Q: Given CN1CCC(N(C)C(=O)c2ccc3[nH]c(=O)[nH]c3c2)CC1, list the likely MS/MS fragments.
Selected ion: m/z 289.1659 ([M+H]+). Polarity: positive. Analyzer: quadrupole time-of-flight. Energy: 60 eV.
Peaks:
{"mass": [70.0657, 78.0340, 98.0966, 105.0451, 133.0400, 161.0351], "intensity": [3, 14, 10, 100, 92, 25], "label": ["C4H8N+", "C5H4N+", "C6H12N+", "C6H5N2+", "C7H5N2O+", "C8H5N2O2+"]}
CCS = 172.9
